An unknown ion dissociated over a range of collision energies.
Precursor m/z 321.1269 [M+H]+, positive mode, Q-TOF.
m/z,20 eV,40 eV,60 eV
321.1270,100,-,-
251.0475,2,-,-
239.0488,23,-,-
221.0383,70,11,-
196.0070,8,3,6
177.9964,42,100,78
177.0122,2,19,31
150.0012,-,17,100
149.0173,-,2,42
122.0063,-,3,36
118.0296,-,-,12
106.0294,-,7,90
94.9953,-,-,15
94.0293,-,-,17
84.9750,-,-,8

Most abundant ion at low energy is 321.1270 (C16H21N2O3S+); at high energy it is 150.0012 (C7H4NOS+).
1. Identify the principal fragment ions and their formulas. 239.0488 C10H11N2O3S+, 221.0383 C10H9N2O2S+, 177.9964 C8H4NO2S+, 177.0122 C8H5N2OS+, 150.0012 C7H4NOS+, 149.0173 C7H5N2S+, 122.0063 C6H4NS+, 106.0294 C6H4NO+
2. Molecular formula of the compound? C16H20N2O3S
3. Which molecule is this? 4-[2-(furan-3-yl)-1,3-thiazole-4-carbonyl]-3-(2-methylpropyl)morpholine
4. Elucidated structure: n1c(C(=O)N2CCOCC2CC(C)C)csc1-c1ccoc1
